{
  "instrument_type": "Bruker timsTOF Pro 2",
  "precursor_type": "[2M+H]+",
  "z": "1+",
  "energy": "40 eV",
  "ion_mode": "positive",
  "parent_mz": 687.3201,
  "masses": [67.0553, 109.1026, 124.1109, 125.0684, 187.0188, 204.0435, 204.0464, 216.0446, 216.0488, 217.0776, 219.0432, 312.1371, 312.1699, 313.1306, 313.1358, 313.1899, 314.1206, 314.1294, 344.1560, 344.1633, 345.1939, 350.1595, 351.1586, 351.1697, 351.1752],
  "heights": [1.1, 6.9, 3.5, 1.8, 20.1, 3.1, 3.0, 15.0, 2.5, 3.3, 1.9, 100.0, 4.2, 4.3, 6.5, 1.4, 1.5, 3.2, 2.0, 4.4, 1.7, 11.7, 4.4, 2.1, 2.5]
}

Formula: C15H25N3O4S. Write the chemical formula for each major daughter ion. 344.1633 C15H26N3O4S+, 312.1371 C14H22N3O3S+, 204.0435 C6H10N3O3S+, 124.1109 C8H14N+, 109.1026 C8H13+. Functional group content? methoxy; sulfonamide; pyrazole. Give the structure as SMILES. COC1CCC(C)(CNS(=O)(=O)c2cnn3c2OCCC3)CC1.
